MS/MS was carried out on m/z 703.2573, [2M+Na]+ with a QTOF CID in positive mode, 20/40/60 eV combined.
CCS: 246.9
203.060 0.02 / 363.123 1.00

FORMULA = C18H17FN4O2
